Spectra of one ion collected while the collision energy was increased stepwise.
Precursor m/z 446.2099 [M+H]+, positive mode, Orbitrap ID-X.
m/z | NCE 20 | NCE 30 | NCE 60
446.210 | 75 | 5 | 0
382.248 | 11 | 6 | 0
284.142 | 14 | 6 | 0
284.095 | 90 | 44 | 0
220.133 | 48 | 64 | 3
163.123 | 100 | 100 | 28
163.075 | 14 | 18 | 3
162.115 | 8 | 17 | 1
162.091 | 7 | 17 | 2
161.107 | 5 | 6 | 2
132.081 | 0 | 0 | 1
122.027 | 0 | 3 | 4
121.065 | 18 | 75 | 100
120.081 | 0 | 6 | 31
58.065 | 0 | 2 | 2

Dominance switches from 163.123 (C10H15N2+) to 121.065 (C8H9O+) across the collision energy range.
Q: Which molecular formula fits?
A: C23H31N3O4S
Q: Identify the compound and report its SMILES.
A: COc1ccc(CCC(=O)NCCCS(=O)(=O)N2CCN(c3ccccc3)CC2)cc1
